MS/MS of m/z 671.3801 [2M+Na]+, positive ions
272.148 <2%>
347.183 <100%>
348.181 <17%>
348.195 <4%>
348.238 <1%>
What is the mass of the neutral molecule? 324.1950. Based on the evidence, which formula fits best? C19H24N4O. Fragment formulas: 347.183 C19H24N4NaO+. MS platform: Bruker timsTOF Pro 2. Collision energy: 40 eV. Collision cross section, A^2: 255.5.
